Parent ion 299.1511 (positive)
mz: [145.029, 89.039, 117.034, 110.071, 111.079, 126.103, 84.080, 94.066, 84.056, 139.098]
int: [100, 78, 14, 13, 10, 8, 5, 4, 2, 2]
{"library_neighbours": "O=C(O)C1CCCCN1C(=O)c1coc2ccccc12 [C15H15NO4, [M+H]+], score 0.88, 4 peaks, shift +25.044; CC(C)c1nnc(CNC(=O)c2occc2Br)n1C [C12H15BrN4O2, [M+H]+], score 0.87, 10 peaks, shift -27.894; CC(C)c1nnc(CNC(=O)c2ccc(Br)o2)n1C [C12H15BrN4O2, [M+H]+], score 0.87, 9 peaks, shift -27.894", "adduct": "[M+H]+", "neutral_mass": "298.1430", "formula": "C16H18N4O2", "fragments": "145.029 C9H5O2+, 117.034 C8H5O+, 89.039 C7H5+", "smiles": "CC(C)c1nnc(CNC(=O)c2coc3ccccc23)n1C", "name": "N-{[4-methyl-5-(propan-2-yl)-4H-1,2,4-triazol-3-yl]methyl}-1-benzofuran-3-carboxamide", "instrument": "Bruker timsTOF Pro 2", "collision_energy": "60 eV", "ccs": "174.9"}
